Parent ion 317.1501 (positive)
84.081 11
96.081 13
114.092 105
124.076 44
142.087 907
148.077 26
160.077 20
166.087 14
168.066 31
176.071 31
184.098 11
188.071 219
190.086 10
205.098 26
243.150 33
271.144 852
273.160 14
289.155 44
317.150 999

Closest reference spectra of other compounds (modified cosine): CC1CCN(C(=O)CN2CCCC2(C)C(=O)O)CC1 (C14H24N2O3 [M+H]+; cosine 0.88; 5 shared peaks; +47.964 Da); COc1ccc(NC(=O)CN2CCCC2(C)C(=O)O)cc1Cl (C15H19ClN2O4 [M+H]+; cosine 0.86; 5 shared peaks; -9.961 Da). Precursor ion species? [M+H]+. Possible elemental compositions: C17H20N2O4 (+1.6 ppm), C14H21FN2O5 (-2.0 ppm), C9H25ClN6O2S (-6.3 ppm), C17H23ClF2O (+7.2 ppm); 46 CHNOPSFCl formulas within 10 ppm. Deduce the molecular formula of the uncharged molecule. C17H20N2O4. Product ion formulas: 271.144 C16H19N2O2+; 188.071 C11H10NO2+; 142.087 C7H12NO2+; 124.076 C7H10NO+; 114.092 C6H12NO+. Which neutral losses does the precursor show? CH2O2 (formic acid (or H2O + CO)) to 271.144. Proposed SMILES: C1CCN(Cc2cc(-c3ccc(OC)cc3)no2)C1(C)C(=O)O. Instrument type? Bruker timsTOF Pro 2. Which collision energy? 20 eV. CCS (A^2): 181.5.
